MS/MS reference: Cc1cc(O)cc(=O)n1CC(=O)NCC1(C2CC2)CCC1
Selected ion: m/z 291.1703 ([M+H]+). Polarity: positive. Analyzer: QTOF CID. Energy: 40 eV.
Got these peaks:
84.045 45
138.056 100
166.051 72
